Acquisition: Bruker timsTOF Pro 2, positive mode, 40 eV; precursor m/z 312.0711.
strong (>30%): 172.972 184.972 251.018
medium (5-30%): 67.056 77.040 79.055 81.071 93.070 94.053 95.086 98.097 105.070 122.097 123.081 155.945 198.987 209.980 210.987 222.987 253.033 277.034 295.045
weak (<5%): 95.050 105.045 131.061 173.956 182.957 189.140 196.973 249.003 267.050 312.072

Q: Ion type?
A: [M+H]+
Q: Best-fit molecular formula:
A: C13H18BrN3O
Q: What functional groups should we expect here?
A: amide, pyridine, aryl bromide
Q: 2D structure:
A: NC(=O)CC1CCCN(c2ncccc2Br)CC1
